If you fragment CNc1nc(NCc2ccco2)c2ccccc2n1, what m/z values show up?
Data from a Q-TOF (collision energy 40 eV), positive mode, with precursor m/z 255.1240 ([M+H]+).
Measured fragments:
TALL (over 30%) | 81.034 [C5H5O+] 175.098 [C9H11N4+]
MEDIUM (5 to 30%) | 131.061 [C8H7N2+] 158.072 [C9H8N3+]
SHORT (up to 5%) | 187.098 [C10H11N4+] 144.057 [C8H6N3+] 145.064 104.050
CCS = 159.1
